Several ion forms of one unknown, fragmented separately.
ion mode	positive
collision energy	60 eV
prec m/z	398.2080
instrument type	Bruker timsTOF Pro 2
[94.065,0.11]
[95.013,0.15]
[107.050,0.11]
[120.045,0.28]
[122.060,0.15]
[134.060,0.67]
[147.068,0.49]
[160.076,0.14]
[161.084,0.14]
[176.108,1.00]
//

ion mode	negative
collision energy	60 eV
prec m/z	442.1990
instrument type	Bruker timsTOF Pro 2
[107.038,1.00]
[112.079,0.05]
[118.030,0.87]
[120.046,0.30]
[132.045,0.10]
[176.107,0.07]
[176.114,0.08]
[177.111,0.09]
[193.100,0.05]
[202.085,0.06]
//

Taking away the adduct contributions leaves 397.2007 from 398.2080 as [M+H]+; 397.2008 from 442.1990 as [M+HCOO]-.
FORMULA	C22H27N3O4
FRAGMENTS	from the [M+HCOO]- precursor, 176.107 C11H14NO-, 132.045 C8H6NO-, 120.046 C7H6NO-, 118.030 C7H4NO-, 107.038 C6H5NO-
SMILES	C1C(CC)Oc2ccccc2N1CC(=O)NC1CCN(C(=O)c2ccco2)CC1
NAME	2-(2-ethyl-3,4-dihydro-2H-1,4-benzoxazin-4-yl)-N-[1-(furan-2-carbonyl)piperidin-4-yl]acetamide
